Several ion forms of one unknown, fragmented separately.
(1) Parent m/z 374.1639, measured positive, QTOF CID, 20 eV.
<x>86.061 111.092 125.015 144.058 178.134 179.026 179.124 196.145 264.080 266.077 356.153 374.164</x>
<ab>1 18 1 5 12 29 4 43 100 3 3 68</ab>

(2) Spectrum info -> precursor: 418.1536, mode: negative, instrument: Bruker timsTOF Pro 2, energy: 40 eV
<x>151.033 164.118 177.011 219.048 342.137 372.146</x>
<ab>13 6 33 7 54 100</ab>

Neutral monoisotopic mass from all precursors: 373.1566 from 374.1639 as [M+H]+; 373.1554 from 418.1536 as [M+HCOO]-.
Formula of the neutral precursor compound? C20H24ClN3O2
Annotate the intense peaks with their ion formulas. from the [M+H]+ precursor, 264.080 C14H15ClNO2+, 196.145 C10H18N3O+, 179.026 C10H8ClO+, 178.134 C10H16N3+, 111.092 C6H11N2+
Write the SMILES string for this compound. Cc1nn(C)c(C)c1C1OCCC1NC(=O)C1CC1c1ccc(Cl)cc1
